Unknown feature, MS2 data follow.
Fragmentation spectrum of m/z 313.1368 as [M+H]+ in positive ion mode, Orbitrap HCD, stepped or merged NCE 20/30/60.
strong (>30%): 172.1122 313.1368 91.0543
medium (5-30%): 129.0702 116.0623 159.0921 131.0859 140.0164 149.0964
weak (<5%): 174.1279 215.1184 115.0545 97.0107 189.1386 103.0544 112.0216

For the [M+H]+ case the neutral comes to 313.1368 - 1.0073 = 312.1295 Da.
A 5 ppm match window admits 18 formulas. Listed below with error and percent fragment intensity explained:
C18H20N2OS -0.4 ppm, 100%
C8H18F2N8OS +0.9 ppm, 99%
C15H18F2N2O3 +3.1 ppm, 95%
C15H21FN2O2S -4.0 ppm, 100%
Parsimony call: C18H20N2OS (-0.4 ppm, RDBE 10) beats C15H21FN2O2S, which covers the fragments equally but needs more heteroatom kinds.
Key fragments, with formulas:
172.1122 C12H14N+, loss of C6H7NOS
159.0921 C10H11N2+, loss of C8H10OS
129.0702 C10H9+, loss of C8H12N2OS
116.0623 C9H8+, loss of C9H13N2OS
91.0543 C7H7+, loss of C11H14N2OS; benzyl/tropylium
Bond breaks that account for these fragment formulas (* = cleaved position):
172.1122 *N=C(C)c1ccc2c(c1)CCCC2
129.0702 *c1ccc2c(c1)CCCC2
Formula C18H20N2OS - structure CC(=NNC(=O)Cc1cccs1)c1ccc2c(c1)CCCC2.
Alternative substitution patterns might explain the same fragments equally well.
